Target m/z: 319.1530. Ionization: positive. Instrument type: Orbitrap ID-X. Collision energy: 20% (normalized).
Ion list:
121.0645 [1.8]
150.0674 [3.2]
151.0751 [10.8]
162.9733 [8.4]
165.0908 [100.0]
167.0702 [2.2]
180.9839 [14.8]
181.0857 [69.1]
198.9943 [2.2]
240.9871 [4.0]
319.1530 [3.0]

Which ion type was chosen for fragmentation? [M+H]+. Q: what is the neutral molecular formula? C18H22O5. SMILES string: COc1ccc(CCc2cc(OC)c(O)c(OC)c2)cc1OC. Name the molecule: Chrysotoxine. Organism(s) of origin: Dendrobium nobile, Dendrobium chryseum and others.
